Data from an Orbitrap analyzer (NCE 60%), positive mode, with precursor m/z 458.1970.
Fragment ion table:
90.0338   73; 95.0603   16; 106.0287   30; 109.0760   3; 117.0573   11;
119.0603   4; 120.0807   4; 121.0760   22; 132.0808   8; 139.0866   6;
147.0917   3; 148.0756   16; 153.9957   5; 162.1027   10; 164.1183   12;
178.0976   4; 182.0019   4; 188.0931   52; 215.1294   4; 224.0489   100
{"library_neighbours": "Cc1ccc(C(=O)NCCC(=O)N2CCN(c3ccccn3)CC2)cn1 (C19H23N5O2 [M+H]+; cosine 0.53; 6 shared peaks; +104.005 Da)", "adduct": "[M+H]+", "candidate_formulas": "C21H27N7O3S (+0.3 ppm), C13H28F5N7O3S (+0.6 ppm), C14H29F5N5O4P (+4.4 ppm); 86 CHNOPSFCl formulas within 5 ppm", "formula": "C21H27N7O3S", "fragments": "224.0489 C9H10N3O2S+, 164.1183 C9H14N3+, 162.1027 C9H12N3+, 121.0760 C7H9N2+, 117.0573 C8H7N+, 106.0287 C6H4NO+, 95.0603 C5H7N2+, 90.0338 C6H4N+", "smiles": "CC(C)n1nnc2cc(S(=O)(=O)N(C)CC(=O)N3CCN(c4ccccn4)CC3)ccc21"}
